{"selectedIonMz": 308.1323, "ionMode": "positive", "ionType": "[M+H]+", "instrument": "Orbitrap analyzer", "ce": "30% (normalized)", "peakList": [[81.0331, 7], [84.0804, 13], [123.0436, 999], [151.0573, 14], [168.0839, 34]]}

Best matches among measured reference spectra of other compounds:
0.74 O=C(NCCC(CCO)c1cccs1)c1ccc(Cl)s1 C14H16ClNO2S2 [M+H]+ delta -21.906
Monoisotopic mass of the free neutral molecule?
307.1242
Best-fit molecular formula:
C16H21NO3S
Peak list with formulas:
168.0839 C9H14NS+; 123.0436 C7H7O2+
Annotated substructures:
amide; alcohol; furan; thiophene
Report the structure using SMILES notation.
Cc1cc(C(=O)NCCC(CCO)c2cccs2)c(C)o1
